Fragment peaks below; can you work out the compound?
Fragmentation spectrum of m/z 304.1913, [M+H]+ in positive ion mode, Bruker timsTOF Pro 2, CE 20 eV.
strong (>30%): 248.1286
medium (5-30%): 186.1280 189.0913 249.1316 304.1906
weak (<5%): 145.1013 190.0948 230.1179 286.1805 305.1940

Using [M+H]+, the arithmetic 304.1913 - 1.0073 gives 303.1840 Da for M.
The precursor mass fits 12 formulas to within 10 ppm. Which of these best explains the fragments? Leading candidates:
C11H25N7OS -0.3 ppm, 67%
C18H25NO3 +1.9 ppm, 89%
C16H27F2NS +2.6 ppm, 67%
C8H23F2N7O3 +3.2 ppm, 87%
Top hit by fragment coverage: C18H25NO3 [+1.9 ppm, RDBE 7]
With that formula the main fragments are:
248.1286 C14H18NO3+, loss of C4H8
230.1179 C14H16NO2+, loss of C4H10O
189.0913 C12H13O2+, loss of C6H13NO
186.1280 C13H16N+, loss of C5H10O3
145.1013 C11H13+, loss of C7H13NO3
Substructures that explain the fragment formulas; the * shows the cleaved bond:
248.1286 *OCC(*)NCC1CCCc2ccc(C(=O)O)cc21
189.0913 *CC1CCCc2ccc(C(=O)O)cc21
145.1013 *CC1CCCc2ccc(*)cc21
Match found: C18H25NO3 / CC1(C)CC(NCC2CCCc3ccc(C(=O)O)cc32)CO1
